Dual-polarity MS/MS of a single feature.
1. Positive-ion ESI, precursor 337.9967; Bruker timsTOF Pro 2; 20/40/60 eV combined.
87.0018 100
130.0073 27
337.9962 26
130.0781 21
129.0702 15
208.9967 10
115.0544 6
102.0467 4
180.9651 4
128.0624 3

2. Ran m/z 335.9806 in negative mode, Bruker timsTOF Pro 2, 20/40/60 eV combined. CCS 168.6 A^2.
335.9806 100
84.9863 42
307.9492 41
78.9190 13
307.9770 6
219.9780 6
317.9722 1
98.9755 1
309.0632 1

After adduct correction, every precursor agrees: 336.9894 from 337.9967 as [M+H]+, 336.9879 from 335.9806 as [M-H]-.
Assigned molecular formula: C13H12BrN3OS. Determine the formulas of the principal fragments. from the [M-H]- precursor, 307.9492 C11H7BrN3OS-; 219.9780 C10H7BrN-; 84.9863 C2HN2S-; 78.9190 Br-. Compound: N-[1-(3-bromophenyl)cyclobutyl]-1,2,3-thiadiazole-5-carboxamide. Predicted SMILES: O=C(NC1(c2cccc(Br)c2)CCC1)c1cnns1.
